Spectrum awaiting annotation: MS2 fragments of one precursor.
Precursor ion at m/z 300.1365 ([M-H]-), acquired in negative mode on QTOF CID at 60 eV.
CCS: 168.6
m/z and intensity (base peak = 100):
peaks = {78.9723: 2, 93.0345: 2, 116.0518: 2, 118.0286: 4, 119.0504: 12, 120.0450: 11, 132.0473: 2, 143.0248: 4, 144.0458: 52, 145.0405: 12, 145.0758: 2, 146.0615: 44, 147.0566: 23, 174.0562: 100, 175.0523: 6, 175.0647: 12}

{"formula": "C16H19N3O3", "groups": "lactam, secondary amine, benzene ring", "smiles": "Cc1nc(CNC(C)c2ccc3c(c2)NC(=O)CO3)oc1C"}
